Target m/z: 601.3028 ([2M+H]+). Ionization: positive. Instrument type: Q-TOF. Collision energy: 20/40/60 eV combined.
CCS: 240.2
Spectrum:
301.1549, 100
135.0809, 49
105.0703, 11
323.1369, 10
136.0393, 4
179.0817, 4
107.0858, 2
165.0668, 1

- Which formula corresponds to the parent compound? C17H20N2O3
- Suggested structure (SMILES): COc1ccc(C)cc1CN(C)C(=O)c1ccn(C)c(=O)c1
